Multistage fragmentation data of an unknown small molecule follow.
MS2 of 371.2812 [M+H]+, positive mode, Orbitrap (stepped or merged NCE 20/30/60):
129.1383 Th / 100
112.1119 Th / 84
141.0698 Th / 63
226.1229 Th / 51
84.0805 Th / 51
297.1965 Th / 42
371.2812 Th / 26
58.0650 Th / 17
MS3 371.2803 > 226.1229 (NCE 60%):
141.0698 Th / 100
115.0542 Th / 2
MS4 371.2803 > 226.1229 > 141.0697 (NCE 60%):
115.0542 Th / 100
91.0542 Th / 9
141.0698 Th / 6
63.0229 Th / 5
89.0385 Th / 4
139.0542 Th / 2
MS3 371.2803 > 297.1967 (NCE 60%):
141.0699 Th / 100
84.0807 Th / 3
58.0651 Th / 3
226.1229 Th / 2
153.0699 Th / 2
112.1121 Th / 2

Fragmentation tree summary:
C22H35N4O+ -(C7H19N3)-> C15H16NO+ -(C4H7NO)-> C11H9+
C22H35N4O+ -(C3H10N2)-> C19H25N2O+
{"formula": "C22H34N4O", "smiles": "NCCCNCCCCNCCCNC(=O)Cc1cccc2ccccc12", "name": "Naspm"}
